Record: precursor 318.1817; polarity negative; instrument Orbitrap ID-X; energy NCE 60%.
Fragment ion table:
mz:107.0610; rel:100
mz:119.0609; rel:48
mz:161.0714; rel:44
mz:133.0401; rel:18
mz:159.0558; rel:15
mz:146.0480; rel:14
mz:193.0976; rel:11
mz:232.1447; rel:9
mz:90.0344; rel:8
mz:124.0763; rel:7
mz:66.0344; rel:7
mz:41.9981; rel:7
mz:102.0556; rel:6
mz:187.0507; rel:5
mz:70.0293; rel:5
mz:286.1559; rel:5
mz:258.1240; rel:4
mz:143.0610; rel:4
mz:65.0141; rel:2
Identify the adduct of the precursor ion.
[M-H]-
Best-fit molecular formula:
C17H25N3O3
Elucidated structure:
COC(C)C(=O)Nc1cccc(NC(=O)CCC2CCNC2)c1
